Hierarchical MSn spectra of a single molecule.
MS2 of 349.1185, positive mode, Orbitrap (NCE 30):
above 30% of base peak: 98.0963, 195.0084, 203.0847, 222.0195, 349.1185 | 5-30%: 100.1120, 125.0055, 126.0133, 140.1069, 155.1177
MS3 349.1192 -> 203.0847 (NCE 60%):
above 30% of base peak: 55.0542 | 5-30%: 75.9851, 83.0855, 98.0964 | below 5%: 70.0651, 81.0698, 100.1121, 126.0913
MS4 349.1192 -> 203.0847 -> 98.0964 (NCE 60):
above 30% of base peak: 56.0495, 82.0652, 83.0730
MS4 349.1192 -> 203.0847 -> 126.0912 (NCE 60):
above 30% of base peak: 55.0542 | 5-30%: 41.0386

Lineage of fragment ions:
C15H20F3N2O2S+ -(C7H5F3)-> C8H15N2O2S+ -(C2H3NO2S)-> C6H12N+
C15H20F3N2O2S+ -(C7H5F3)-> C8H15N2O2S+ -(CH3NOS)-> C7H12NO+
- Adduct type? [M+H]+
- Based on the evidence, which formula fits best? C15H19F3N2O2S
- Give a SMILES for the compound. O=C(CN=S(=O)(c1ccccc1)C(F)(F)F)N1CCCCCC1
